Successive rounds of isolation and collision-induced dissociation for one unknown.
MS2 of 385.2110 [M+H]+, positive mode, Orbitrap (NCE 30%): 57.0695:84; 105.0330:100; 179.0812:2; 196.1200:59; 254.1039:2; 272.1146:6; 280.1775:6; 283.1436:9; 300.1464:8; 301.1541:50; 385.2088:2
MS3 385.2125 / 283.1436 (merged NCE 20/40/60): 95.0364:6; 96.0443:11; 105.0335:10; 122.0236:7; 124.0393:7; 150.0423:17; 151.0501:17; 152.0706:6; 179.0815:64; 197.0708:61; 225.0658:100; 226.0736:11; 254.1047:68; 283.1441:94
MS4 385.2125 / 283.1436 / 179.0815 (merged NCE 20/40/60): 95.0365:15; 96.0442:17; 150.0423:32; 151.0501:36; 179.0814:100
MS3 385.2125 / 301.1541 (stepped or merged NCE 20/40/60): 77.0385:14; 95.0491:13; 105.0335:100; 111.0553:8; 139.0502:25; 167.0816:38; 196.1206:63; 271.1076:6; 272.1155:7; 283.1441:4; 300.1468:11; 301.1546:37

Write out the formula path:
C22H29N2O4+, minus C5H10O2 gives C17H19N2O2+
C22H29N2O4+, minus C5H8O gives C17H21N2O3+
{"formula": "C22H28N2O4", "smiles": "CCOc1cc(NC(=O)C(C)(C)C)c(OCC)cc1NC(=O)c1ccccc1"}
